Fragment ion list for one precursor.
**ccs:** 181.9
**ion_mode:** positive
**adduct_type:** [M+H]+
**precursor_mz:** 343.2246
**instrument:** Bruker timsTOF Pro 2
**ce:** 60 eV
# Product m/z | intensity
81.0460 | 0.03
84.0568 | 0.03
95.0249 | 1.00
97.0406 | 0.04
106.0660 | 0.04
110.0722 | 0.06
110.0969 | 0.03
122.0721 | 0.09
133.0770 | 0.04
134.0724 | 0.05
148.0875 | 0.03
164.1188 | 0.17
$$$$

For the [M+H]+ case the neutral comes to 343.2246 - 1.0073 = 342.2173 Da.
Elemental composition C18H26N6O (+1.5 ppm, RDBE 9), picked from 27 formulas within 10 ppm.
Key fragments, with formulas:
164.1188 C9H14N3+, loss of C9H13N3O
134.0724 C7H8N3+, loss of C11H19N3O
122.0721 C6H8N3+, loss of C12H19N3O
110.0722 C5H8N3+, loss of C13H19N3O
95.0249 C4H3N2O+, loss of C14H24N4
Structure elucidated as Cc1n[nH]c(C2CN(C(=O)c3ccnn3CC(C)C)CC2C2CC2)n1; its formula is C18H26N6O.
